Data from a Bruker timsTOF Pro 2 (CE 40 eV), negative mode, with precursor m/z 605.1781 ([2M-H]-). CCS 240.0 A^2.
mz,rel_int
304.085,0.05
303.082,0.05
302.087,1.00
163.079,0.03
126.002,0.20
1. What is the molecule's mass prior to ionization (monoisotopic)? 303.0929
2. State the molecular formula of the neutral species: C16H17NO3S
3. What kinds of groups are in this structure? carboxylic acid; amide; benzene ring; thiophene
4. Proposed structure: Cc1ccccc1CC(CNC(=O)c1cccs1)C(=O)O
5. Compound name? 2-[(2-methylphenyl)methyl]-3-[(thiophen-2-yl)formamido]propanoic acid
